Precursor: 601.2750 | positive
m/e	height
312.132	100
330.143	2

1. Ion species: [2M+Na]+
2. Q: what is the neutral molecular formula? C15H19N3O3
3. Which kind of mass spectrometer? Bruker timsTOF Pro 2
4. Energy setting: stepped 20/40/60 eV
5. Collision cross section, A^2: 244.2
